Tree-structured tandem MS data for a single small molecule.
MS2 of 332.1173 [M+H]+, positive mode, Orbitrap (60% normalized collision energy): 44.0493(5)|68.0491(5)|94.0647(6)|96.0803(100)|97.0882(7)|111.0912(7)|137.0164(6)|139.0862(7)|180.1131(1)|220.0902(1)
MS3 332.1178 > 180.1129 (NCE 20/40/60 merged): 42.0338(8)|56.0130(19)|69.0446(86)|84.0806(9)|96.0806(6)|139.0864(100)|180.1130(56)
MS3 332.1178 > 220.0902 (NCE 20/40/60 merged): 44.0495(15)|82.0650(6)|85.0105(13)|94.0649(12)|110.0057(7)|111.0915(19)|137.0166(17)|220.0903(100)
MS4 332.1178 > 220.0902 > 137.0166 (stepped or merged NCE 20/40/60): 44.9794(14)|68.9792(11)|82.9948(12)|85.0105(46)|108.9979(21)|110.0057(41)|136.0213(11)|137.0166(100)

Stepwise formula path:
C15H18N5O2S+ -(C6H4N2OS)-> C9H14N3O+
C15H18N5O2S+ -(C4H4N2O2)-> C11H14N3S+ -(C5H9N)-> C6H5N2S+
What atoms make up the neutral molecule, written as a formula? C15H17N5O2S. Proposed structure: o1nc(-c2cccs2)nc1CN1CCCCC1c1nc(C)no1. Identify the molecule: 2-(3-METHYL-1,2,4-OXADIAZOL-5-YL)-1-{[3-(THIOPHEN-2-YL)-1,2,4-OXADIAZOL-5-YL]METHYL}PIPERIDINE.
